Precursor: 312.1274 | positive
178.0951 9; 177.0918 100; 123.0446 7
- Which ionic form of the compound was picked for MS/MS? [M+H]+
- What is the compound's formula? C15H21NO4S
- Assign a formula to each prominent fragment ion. 177.0918 C11H13O2+, 123.0446 C7H7O2+
- What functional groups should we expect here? sulfone, tertiary amine, benzene ring
- Structure, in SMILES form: CS(=O)(=O)C1CN(Cc2ccc3c(c2)OCCCCO3)C1
- Identify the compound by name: 3-methanesulfonyl-1-[(2,3,4,5-tetrahydro-1,6-benzodioxocin-8-yl)methyl]azetidine
- Instrument: Bruker timsTOF Pro 2
- Which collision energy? 20 eV
- CCS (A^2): 175.2
